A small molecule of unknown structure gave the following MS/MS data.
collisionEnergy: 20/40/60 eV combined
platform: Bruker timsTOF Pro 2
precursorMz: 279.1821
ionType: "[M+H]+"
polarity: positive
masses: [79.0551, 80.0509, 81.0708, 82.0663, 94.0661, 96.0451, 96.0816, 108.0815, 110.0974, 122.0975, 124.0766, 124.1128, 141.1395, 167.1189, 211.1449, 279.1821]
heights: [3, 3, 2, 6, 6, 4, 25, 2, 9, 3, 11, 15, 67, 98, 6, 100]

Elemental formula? C14H22N4O2. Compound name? rac-(3aR,7aS)-6-methyl-N-[(3-methyl-1,2-oxazol-5-yl)methyl]-octahydro-1H-pyrrolo[2,3-c]pyridine-1-carboxamide. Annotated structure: Cc1cc(CNC(=O)N2CCC3CCN(C)CC32)on1.
